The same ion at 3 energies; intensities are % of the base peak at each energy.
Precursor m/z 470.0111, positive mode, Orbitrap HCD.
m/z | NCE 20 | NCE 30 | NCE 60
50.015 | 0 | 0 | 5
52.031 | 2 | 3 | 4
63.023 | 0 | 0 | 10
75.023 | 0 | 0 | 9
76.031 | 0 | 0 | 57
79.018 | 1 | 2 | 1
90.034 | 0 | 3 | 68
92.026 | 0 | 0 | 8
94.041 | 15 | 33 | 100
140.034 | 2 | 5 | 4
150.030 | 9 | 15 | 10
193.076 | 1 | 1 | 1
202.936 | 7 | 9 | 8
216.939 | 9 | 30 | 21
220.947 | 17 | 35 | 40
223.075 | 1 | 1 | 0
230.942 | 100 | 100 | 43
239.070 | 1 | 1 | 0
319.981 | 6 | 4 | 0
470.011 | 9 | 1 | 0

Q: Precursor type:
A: [M]+
Q: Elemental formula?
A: C19H13IN5O2+
Q: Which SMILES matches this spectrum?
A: O=[N+]([O-])c1ccc(-[n+]2nc(-c3ccccc3)nn2-c2ccc(I)cc2)cc1
Q: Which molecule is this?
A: Iodonitrotetrazolium
